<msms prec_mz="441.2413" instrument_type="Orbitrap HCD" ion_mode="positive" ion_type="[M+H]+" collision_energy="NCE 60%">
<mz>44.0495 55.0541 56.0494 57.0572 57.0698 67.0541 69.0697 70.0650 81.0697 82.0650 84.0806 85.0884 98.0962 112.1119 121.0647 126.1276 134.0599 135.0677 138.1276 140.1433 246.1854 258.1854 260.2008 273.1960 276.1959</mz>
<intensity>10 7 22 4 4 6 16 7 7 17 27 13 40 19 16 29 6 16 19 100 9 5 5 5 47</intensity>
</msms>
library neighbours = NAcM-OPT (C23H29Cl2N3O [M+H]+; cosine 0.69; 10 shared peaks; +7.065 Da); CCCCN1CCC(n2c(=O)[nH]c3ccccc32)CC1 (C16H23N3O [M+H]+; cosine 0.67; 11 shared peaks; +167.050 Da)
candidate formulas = C22H36N2O5S (-1.1 ppm), C21H42FO2PS2 (-1.7 ppm), C19H38Cl2N4O3 (+4.4 ppm); 58 CHNOPSFCl formulas within 5 ppm
formula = C22H36N2O5S
diagnostic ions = 84.0806 = tetrahydropyridinium (piperidine type)
class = Organic acids and derivatives > Carboxylic acids and derivatives > Amino acids, peptides, and analogues
groups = carboxylic acid; secondary amine; sulfonamide; benzene ring; piperidine
smiles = CCCCS(=O)(=O)NC(Cc1ccc(OCCCCC2CCNCC2)cc1)C(=O)O
name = tirofiban
